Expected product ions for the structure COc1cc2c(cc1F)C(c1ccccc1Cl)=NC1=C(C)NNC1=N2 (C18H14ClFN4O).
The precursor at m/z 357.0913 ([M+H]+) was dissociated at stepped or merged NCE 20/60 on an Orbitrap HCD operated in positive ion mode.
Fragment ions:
mass;Relative intensity
175.0544;5
177.0461;9
202.0652;12
211.0669;7
230.0604;12
232.0768;5
238.0779;9
239.0621;5
246.0359;10
251.0982;5
259.0983;8
266.0729;4
278.0963;4
279.1047;72
289.0546;11
313.0634;4
314.0732;6
330.0808;7
342.0685;4
357.0909;100
